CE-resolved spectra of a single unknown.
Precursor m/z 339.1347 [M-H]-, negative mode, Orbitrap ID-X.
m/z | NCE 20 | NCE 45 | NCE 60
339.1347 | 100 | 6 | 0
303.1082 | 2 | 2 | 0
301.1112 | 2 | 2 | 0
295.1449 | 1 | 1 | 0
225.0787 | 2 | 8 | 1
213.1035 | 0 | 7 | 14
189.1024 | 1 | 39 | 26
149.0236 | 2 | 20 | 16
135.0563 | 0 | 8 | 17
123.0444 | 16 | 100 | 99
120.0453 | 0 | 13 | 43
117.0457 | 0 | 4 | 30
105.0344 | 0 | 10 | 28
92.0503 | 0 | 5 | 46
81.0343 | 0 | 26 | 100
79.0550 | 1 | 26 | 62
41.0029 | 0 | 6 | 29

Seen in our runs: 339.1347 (C19H19N2O4-) tops the low-energy scan, 81.0343 (C5H5O-) tops the high-energy scan.
Fragments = 189.1024 C11H13N2O-, 149.0236 C8H5O3-, 135.0563 C7H7N2O-, 123.0444 C7H7O2-, 120.0453 C7H6NO-, 117.0457 C7H5N2-, 105.0344 C7H5O-, 92.0503 C6H6N-
Formula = C19H20N2O4
Smiles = Cc1cc(=O)oc(C)c1C(=O)Nc1ccccc1C(=O)N1CCCC1
